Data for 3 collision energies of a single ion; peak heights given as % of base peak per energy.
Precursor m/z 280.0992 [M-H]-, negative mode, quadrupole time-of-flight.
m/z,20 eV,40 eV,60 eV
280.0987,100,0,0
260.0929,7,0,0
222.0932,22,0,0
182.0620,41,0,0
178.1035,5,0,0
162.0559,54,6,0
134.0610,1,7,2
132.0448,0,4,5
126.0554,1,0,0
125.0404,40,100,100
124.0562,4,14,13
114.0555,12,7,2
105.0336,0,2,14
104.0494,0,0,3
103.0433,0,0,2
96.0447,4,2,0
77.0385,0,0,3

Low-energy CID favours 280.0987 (C14H15FNO4-), whereas high-energy CID favours 125.0404 (C7H6FO-).
Question: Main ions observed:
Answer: 222.0932 C12H13FNO2-, 182.0620 C9H9FNO2-, 162.0559 C9H8NO2-, 125.0404 C7H6FO-, 124.0562 C7H7FN-, 114.0555 C5H8NO2-, 105.0336 C7H5O-
Question: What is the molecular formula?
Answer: C14H16FNO4
Question: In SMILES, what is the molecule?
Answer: Fc1ccc(C)cc1OCC(=O)NC1CC(C(=O)O)C1
